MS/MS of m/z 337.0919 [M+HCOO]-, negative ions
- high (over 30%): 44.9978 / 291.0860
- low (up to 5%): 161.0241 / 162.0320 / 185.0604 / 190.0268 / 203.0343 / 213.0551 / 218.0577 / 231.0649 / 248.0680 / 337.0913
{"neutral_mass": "292.0947", "formula": "C15H16O6", "fragments": "291.0860 C15H15O6-; 203.0343 C11H7O4-; 44.9978 CHO2-", "rdbe": "8", "class": "Organoheterocyclic compounds > Benzopyrans > 2-benzopyrans", "smiles": "COc1cc(O)c2c(c1)C1=CC(O)C(O)CC1(C)OC2=O", "name": "Altenuene", "main_genus": "Alternaria", "instrument": "Orbitrap ID-X", "collision_energy": "stepped or merged NCE 15/20/60"}
